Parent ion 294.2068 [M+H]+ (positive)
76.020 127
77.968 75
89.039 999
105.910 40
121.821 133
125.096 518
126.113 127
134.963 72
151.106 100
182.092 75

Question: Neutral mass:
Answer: 293.1991
Question: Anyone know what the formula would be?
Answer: C17H27NO3
Question: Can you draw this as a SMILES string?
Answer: C(O)(CNC(=O)C1CCOC2(CCC2)C1)(C1CC1)C1CC1
Question: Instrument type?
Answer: Bruker timsTOF Pro 2
Question: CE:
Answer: stepped 20/40/60 eV
Question: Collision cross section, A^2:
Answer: 255.5
